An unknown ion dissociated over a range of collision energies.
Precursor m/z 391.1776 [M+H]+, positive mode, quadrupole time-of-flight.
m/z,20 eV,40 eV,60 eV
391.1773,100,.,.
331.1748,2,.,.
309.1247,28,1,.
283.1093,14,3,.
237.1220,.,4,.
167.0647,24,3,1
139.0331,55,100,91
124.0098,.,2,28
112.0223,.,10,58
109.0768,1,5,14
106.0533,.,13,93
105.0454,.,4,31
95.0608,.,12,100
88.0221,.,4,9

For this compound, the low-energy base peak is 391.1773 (C17H26F3N4OS+) and the high-energy base peak is 95.0608 (C5H7N2+).
{"fragments": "309.1247 C13H20F3N2OS+, 283.1093 C11H18F3N2OS+, 95.0608 C5H7N2+", "formula": "C17H25F3N4OS", "smiles": "Cn1cc(C2CSCCN2CC(=O)NC2CCC(C(F)(F)F)CC2)cn1"}
